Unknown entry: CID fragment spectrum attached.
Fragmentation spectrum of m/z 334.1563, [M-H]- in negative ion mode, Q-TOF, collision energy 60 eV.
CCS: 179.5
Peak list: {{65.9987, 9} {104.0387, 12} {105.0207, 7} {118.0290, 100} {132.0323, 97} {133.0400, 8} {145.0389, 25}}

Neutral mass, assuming [M-H]-: 334.1563 + 1.0073 = 335.1636 Da.
Of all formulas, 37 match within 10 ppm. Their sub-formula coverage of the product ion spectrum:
C20H21N3O2 +0.6 ppm, 100%
C10H19F2N9O2 +1.8 ppm, 100%
C17H22FN3O3 -2.8 ppm, 100%
C15H22ClN7 +3.1 ppm, 100%
Coverage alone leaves C20H21N3O2 and C15H22ClN7 tied. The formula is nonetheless C20H21N3O2 (+0.6 ppm, RDBE 12).
Peak-by-peak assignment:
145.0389 C8H5N2O-, loss of C12H15NO
133.0400 C7H5N2O-, loss of C13H15NO
132.0323 C7H4N2O-, loss of C13H16NO
118.0290 C7H4NO-, loss of C13H16N2O
105.0207 C6H3NO-, loss of C14H17N2O
104.0387 C6H4N2-, loss of C14H16NO2
Product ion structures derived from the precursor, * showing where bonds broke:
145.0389 *Cn1ccc(C)c(C#N)c1=O
133.0400 *n1ccc(C)c(C#N)c1=O
132.0323 *n1ccc(C)c(C#N)c1=O
118.0290 *Cn1ccc(C)c(*)c1=O
Result: 2-(3-cyano-4-methyl-2-oxo-1,2-dihydropyridin-1-yl)-N-methyl-N-(1,2,3,4-tetrahydronaphthalen-1-yl)acetamide | C20H21N3O2 | Cc1ccn(CC(=O)N(C)C2CCCc3ccccc32)c(=O)c1C#N
